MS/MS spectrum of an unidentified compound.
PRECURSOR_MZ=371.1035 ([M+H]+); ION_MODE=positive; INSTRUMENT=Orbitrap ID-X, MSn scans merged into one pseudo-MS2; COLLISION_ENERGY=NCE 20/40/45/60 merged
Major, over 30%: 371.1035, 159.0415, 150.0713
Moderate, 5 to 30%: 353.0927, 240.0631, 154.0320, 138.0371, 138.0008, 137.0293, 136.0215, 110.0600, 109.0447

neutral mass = 370.0963
precursor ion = C17H18F3N2O2S+
fragments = 353.0927 C17H16F3N2OS+, 159.0415 C8H6F3+, 150.0713 C9H9FN+, 137.0293 C7H7NS+, 109.0447 C7H6F+
formula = C17H17F3N2O2S
rdbe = 9
smiles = CN(Cc1ccccc1C(F)(F)F)C(=O)c1cnc(C2CCCO2)s1
